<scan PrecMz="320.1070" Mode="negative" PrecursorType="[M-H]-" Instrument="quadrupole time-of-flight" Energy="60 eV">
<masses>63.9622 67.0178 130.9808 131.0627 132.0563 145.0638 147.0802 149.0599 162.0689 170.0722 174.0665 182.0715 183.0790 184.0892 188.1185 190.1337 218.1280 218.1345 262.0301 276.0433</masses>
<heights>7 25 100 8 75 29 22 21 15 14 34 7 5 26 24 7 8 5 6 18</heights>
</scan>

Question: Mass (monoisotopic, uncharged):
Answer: 321.1147
Question: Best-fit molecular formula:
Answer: C15H19N3O3S
Question: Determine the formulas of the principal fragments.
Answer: 131.0627 C8H7N2-; 130.9808 C4H3O3S-; 63.9622 O2S-
Question: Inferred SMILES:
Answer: c1occc1S(=O)(=O)Nc1cnc(N2CCCCC2)c(C)c1
